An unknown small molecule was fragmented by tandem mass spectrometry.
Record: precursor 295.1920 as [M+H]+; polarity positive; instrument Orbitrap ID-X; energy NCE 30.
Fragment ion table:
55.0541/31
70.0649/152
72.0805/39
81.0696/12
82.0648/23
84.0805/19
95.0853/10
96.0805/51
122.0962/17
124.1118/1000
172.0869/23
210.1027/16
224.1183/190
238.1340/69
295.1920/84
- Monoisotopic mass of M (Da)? 294.1844
- Give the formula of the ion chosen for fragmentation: C18H23N4+
- Annotated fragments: 238.1340 C15H16N3+, 224.1183 C14H14N3+, 124.1118 C8H14N+, 96.0805 C6H10N+, 70.0649 C4H8N+
- Peak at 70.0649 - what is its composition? C4H8N+
- For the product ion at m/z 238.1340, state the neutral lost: C3H7N
- Which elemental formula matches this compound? C18H22N4
- Unsaturation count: 10
- Structural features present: tertiary amine, aniline nitrogen, benzene ring, piperidine
- Annotated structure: c1ccc(-c2cnc(NC3CCN(C4CC4)CC3)cn2)cc1
- Name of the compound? N-(1-cyclopropylpiperidin-4-yl)-5-phenylpyrazin-2-amine
